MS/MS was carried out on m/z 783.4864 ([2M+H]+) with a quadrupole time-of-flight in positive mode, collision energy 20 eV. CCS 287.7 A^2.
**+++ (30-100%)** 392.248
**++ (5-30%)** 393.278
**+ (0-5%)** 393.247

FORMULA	C20H33N5OS
FRAGMENTS	392.248 C20H34N5OS+
